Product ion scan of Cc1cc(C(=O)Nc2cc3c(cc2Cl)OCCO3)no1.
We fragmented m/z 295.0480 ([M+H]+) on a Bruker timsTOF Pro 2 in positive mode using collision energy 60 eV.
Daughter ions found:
m/z 94.030 / 100; 110.025 / 68; 112.980 / 29; 113.975 / 6; 128.999 / 73; 130.990 / 14; 133.040 / 7; 134.048 / 7; 140.975 / 16; 149.048 / 7; 158.001 / 12; 161.035 / 25; 163.051 / 15; 184.018 / 6; 189.031 / 17; 189.067 / 17
CCS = 161.5
